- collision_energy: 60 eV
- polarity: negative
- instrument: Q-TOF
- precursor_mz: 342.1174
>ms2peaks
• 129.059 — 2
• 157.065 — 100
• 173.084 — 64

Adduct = [M-H]-
Formula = C17H15F2N5O
Groups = urea, benzene ring, aryl fluoride
Name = 1-[(2,5-difluorophenyl)methyl]-3-[(3-phenyl-1H-1,2,4-triazol-5-yl)methyl]urea
Smiles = C(=O)(NCc1nc(-c2ccccc2)n[nH]1)NCc1cc(F)ccc1F
